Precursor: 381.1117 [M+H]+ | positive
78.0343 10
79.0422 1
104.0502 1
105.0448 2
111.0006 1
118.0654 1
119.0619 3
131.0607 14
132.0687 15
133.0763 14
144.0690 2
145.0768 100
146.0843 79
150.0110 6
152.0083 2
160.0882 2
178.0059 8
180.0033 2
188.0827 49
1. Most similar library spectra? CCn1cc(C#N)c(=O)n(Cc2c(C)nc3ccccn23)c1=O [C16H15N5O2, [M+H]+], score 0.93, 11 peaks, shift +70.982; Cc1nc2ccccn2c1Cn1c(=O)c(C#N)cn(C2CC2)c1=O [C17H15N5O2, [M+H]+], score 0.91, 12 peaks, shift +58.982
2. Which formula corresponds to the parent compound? C20H17ClN4O2
3. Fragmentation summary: 188.0827 C10H10N3O+; 146.0843 C9H10N2+; 145.0768 C9H9N2+
4. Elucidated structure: Cc1nc2ccccn2c1CNC(=O)c1c(-c2ccccc2Cl)noc1C
5. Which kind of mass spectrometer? Bruker timsTOF Pro 2
6. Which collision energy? 60 eV
7. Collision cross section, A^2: 183.7
